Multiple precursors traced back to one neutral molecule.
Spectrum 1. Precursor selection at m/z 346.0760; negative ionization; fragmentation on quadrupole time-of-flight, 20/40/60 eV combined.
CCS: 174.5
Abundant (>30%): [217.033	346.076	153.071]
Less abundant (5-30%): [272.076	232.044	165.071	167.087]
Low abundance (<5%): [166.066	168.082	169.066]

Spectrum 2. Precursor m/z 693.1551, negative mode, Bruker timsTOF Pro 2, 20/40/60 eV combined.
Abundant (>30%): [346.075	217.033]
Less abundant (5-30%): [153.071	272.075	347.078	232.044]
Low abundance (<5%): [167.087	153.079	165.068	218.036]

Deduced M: 347.0833 from 346.0760 as [M-H]-, 347.0812 from 693.1551 as [2M-H]-.
{"formula": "C17H17NO5S", "fragments": "from the [2M-H]- precursor, 346.075 C17H16NO5S-; 272.075 C15H14NO2S-; 232.044 C12H10NO2S-; 217.033 C12H9O2S-; 153.071 C12H9-", "smiles": "c1ccc(-c2ccccc2S(=O)(=O)NC2(C(=O)O)CCOC2)cc1"}
